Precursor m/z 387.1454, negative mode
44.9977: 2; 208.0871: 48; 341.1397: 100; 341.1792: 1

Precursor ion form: [M+HCOO]-. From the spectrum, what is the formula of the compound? C21H18N4O. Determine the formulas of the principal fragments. 341.1397 C21H17N4O-; 208.0871 C13H10N3-. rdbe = 15. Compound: 1-BENZYL-3-{2-PHENYLIMIDAZO[1,2-A]PYRIDIN-3-YL}UREA. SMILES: c1ccc2nc(-c3ccccc3)c(NC(=O)NCc3ccccc3)n2c1. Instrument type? Orbitrap ID-X. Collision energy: NCE 15/20/60 merged.
